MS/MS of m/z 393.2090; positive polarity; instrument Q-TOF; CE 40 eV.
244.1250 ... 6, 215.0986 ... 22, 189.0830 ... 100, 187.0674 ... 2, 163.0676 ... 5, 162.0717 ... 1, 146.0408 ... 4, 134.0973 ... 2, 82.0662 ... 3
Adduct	[M+H]+
Candidate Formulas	C23H25FN4O (+1.2 ppm), C11H28F3N8O2P (-2.0 ppm), C21H30FN2O2P (-3.0 ppm), C24H34Cl2 (-5.2 ppm); 75 CHNOPSFCl formulas within 10 ppm
Formula	C23H25FN4O
Precursor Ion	C23H26FN4O+
Fragments	244.1250 C14H15FN3+; 215.0986 C13H12FN2+; 189.0830 C11H10FN2+; 163.0676 C9H8FN2+; 146.0408 C9H5FN+
Groups	amide; tertiary amine; benzene ring; pyridine; piperazine; aryl fluoride
Smiles	Cc1cccc(C)c1NC(=O)CN1CCN(c2ccc3ccc(F)cc3n2)CC1
